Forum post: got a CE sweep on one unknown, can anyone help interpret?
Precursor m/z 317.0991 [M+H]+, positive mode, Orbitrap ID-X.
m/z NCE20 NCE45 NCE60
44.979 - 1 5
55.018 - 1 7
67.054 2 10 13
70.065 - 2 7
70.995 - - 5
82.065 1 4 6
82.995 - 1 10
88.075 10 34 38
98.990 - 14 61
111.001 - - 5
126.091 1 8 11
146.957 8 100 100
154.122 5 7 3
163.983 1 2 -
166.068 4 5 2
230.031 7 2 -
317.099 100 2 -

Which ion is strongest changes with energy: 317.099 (C13H21N2O3S2+) at the low end, 146.957 (C4H3O2S2+) at the high end.
FRAGMENTS: 146.957 C4H3O2S2+, 126.091 C7H12NO+, 88.075 C4H10NO+, 67.054 C5H7+
FORMULA: C13H20N2O3S2
SMILES: c1csc(S(=O)(=O)NCC2(N3CCOCC3)CCC2)c1
